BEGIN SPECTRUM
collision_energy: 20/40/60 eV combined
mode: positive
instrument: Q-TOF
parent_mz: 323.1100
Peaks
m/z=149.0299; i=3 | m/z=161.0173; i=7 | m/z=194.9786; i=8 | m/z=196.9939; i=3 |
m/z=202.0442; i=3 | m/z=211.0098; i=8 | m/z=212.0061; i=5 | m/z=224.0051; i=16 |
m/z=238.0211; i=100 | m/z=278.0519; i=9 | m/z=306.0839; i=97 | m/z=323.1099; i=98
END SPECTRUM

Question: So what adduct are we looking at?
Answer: [M+H]+
Question: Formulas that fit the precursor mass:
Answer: C8H10F4N10 (+0.4 ppm), C10H22ClF2N2O3P (+0.8 ppm), C15H19ClN4S (+2.6 ppm), C7H14F4N6O4 (+4.5 ppm); 66 CHNOPSFCl formulas within 10 ppm
Question: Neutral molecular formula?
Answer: C15H19ClN4S
Question: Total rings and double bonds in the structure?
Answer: 8
Question: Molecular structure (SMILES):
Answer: CC(N)C1CCCN(c2ccc(-c3ccc(Cl)s3)nn2)C1
